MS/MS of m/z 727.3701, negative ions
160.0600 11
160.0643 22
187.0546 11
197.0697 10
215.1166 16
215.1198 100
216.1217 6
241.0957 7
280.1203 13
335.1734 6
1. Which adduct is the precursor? [2M-H]-
2. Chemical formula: C21H24N4O2
3. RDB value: 12
4. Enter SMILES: N(C(=O)CCC1(CCC#C)N=N1)c1ccc2c(c1)CCC(=O)N2CC1CC1
5. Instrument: Bruker timsTOF Pro 2
6. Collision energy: 60 eV
7. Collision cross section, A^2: 272.8
